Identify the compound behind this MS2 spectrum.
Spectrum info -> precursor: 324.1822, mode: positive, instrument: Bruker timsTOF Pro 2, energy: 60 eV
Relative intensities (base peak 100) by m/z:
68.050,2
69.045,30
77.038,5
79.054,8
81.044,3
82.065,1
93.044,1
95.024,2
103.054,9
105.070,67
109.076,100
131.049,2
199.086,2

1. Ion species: [M+H]+
2. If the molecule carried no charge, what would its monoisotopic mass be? 323.1746
3. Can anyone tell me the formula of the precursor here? C18H22N5O+
4. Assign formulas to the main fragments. 109.076 C6H9N2+; 105.070 C8H9+; 103.054 C8H7+; 79.054 C6H7+; 77.038 C6H5+; 69.045 C3H5N2+
5. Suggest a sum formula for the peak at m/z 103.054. C8H7+
6. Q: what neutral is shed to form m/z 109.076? C12H13N3O
7. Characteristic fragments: 77.038 = phenyl
8. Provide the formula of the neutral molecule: C18H21N5O
9. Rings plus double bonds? 11
10. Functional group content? amide, benzene ring, imidazole, pyrazole
11. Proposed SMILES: CC(C)(NC(=O)c1ccn(CCc2ccccc2)n1)c1ncc[nH]1
12. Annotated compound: N-[2-(1H-imidazol-2-yl)propan-2-yl]-1-(2-phenylethyl)-1H-pyrazole-3-carboxamide
